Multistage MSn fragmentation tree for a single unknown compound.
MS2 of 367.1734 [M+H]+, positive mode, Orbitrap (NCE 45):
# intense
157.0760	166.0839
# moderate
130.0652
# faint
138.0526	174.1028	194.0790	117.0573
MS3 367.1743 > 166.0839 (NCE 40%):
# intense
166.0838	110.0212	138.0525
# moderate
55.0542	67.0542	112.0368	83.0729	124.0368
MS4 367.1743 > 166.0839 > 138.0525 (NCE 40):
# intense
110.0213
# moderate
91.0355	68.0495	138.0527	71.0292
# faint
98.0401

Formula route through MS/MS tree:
C18H22F3N4O+ -(C11H11N3O)-> C7H11F3N+ -(C2H4)-> C5H7F3N+
Formula	C18H21F3N4O
Smiles	C1CCN(CC(F)(F)F)CC1C(=O)NCc1ccccc1-n1cccn1
